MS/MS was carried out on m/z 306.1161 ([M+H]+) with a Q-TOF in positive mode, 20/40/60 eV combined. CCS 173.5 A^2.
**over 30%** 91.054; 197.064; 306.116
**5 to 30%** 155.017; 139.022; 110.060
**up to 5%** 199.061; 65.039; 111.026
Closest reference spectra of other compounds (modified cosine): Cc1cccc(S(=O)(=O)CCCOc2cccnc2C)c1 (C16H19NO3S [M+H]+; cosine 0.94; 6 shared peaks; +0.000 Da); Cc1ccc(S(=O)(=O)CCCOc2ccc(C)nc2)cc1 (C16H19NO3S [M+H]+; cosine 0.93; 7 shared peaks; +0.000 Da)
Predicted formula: C16H19NO3S
Parent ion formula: C16H20NO3S+
Fragment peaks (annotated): 197.064 C10H13O2S+, 155.017 C7H7O2S+, 139.022 C7H7OS+, 110.060 C6H8NO+, 91.054 C7H7+
What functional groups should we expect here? sulfone, benzene ring, pyridine
Write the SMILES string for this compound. Cc1cccc(S(=O)(=O)CCCOc2ccc(C)nc2)c1
